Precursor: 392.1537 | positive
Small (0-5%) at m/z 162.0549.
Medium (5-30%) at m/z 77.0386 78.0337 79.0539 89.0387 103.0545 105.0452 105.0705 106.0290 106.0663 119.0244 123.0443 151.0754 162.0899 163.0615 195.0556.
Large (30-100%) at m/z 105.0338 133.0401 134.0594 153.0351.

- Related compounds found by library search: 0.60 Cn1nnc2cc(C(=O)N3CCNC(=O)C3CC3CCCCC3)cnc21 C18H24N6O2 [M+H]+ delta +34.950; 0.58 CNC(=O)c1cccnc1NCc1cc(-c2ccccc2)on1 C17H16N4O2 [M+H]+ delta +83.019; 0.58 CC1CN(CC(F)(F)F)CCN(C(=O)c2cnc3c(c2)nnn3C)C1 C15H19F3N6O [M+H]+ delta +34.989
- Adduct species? [M+H]+
- Chemical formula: C18H19F2N5O3
- Looking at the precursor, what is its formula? C18H20F2N5O3+
- Identify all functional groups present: amide, benzene ring, pyridine
- What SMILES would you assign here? CCOc1cc(CN(C)C(=O)c2cnc3c(c2)nnn3C)ccc1OC(F)F
- Instrument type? Bruker timsTOF Pro 2
- Collision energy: 60 eV
- Collision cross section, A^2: 179.5
